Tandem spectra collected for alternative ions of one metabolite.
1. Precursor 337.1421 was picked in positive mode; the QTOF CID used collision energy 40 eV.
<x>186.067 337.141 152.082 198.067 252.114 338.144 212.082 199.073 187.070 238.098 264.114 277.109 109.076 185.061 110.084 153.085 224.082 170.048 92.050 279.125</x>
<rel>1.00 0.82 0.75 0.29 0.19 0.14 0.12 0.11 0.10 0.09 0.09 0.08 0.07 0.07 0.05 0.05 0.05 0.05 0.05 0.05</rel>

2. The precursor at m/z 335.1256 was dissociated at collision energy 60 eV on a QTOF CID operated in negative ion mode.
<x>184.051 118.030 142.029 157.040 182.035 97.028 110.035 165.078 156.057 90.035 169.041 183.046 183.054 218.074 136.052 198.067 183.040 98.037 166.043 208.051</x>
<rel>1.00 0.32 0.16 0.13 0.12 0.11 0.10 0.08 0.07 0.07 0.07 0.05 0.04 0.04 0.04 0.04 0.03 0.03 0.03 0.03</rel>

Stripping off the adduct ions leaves 336.1348 from 337.1421 as [M+H]+, 336.1329 from 335.1256 as [M-H]-.
Formula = C17H16N6O2
Fragments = from the [M+H]+ precursor, 252.114 C15H14N3O+, 212.082 C12H10N3O+, 198.067 C11H8N3O+, 186.067 C10H8N3O+, 152.082 C7H10N3O+
Smiles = O=c1nc(C2CCCN(c3ncnc4c3oc3ccccc34)C2)[nH][nH]1
